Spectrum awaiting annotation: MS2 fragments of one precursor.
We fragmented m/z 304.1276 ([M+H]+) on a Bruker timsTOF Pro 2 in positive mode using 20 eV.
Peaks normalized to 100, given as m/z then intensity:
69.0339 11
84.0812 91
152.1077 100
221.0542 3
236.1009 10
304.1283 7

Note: [M+H]+ assumed; M = 304.1276 - 1.0073 = 303.1203 Da.
Elemental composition C13H16F3N3O2 (+2.8 ppm, RDBE 6), picked from 32 formulas within 10 ppm.
The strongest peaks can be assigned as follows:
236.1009 C9H13F3N3O+, loss of C4H4O
84.0812 C5H10N+, loss of C8H7F3N2O2; tetrahydropyridinium (piperidine type)
69.0339 C4H5O+, loss of C9H12F3N3O
Bond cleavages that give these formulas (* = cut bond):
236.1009 *N1CCCCC1c1nnc(CC(F)(F)F)o1
84.0812 *C1CCCCN1*
69.0339 *C(=O)C1CC1
Identified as O=C(C1CC1)N1CCCCC1c1nnc(CC(F)(F)F)o1 (molecular formula C13H16F3N3O2).
Be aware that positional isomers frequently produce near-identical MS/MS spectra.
